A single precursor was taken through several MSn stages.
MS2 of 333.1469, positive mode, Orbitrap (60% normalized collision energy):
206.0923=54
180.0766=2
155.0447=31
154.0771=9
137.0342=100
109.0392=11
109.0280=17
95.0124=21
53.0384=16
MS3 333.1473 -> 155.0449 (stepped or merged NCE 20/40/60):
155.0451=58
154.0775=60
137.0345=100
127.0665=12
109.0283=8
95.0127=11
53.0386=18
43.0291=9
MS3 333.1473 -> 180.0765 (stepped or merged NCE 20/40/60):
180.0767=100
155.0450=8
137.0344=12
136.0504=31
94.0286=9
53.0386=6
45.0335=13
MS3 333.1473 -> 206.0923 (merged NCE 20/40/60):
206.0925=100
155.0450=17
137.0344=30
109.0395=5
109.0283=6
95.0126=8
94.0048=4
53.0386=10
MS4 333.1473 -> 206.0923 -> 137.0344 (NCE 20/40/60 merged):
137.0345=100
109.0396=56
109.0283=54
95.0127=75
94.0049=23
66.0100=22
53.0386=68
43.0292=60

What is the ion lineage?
C15H18FN6O2+ -(C7H8FN3)-> C8H10N3O2+
C15H18FN6O2+ -(C5H6FN3)-> C10H12N3O2+ -(C4H7N)-> C6H5N2O2+
{"adduct": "[M+H]+", "formula": "C15H17FN6O2", "smiles": "Cc1ncnc(N2CCN(C(=O)c3ccc(=O)n(C)n3)CC2)c1F"}
